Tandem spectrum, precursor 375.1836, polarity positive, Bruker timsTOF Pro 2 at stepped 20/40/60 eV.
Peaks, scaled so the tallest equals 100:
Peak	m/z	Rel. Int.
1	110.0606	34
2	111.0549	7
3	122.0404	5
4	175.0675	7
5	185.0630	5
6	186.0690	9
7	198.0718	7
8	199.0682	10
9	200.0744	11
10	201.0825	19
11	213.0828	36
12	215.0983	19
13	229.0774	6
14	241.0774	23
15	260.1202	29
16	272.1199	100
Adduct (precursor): [M+H]+. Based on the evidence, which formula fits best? C19H23FN4O3. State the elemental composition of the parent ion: C19H24FN4O3+. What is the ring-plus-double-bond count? 10. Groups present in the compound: amide, lactam, methoxy, benzene ring, pyrazole, aryl fluoride. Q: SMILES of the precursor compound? COC(C)C(=O)NCC1CC(=O)N(C)C1c1cnn(-c2ccc(F)cc2)c1.
